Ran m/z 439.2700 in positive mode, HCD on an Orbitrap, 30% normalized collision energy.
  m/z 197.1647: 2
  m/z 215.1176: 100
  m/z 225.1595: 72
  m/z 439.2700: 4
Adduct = [M+H]+
Formula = C25H34N4O3
Fragments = 225.1595 C12H21N2O2+; 215.1176 C13H15N2O+
Smiles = C1CN(C(=O)C2CC(=O)N(c3ccc4c(c3)CCN4C(=O)C3CC3)C2)CCN1CCCC
Name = 4-(4-BUTYLPIPERAZINE-1-CARBONYL)-1-(1-CYCLOPROPANECARBONYL-2,3-DIHYDRO-1H-INDOL-5-YL)PYRROLIDIN-2-ONE
